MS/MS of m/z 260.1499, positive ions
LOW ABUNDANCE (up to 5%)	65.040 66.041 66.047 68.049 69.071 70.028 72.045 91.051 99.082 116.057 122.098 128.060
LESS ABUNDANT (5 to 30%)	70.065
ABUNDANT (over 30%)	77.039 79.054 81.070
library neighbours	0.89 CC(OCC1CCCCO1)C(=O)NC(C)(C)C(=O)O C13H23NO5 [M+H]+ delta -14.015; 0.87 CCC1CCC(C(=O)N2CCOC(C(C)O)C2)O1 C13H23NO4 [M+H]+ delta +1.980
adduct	[M+H]+
neutral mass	259.1420
formula	C12H21NO5
fragments	81.070 C6H9+; 79.054 C6H7+; 77.039 C6H5+; 70.065 C4H8N+; 68.049 C4H6N+
smiles	CC(NC(=O)C(C)OCC1CCCCO1)C(=O)O
instrument	Bruker timsTOF Pro 2
collision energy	60 eV
ccs	160.3
